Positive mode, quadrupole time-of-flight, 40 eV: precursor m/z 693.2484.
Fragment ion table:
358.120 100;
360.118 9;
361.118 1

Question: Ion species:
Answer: [2M+Na]+
Question: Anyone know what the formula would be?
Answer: C16H21N3O3S
